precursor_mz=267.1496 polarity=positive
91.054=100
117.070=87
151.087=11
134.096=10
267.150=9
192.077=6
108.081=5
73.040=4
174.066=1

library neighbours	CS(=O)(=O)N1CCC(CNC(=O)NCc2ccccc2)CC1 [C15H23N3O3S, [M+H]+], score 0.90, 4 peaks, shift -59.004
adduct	[M+H]+
neutral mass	266.1419
formula	C17H18N2O
precursor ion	C17H19N2O+
fragments	151.087 C8H11N2O+, 134.096 C9H12N+, 117.070 C9H9+, 108.081 C7H10N+, 91.054 C7H7+
smiles	O=C(NCc1ccccc1)NC1Cc2ccccc2C1
instrument	Orbitrap ID-X
collision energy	30% (normalized)
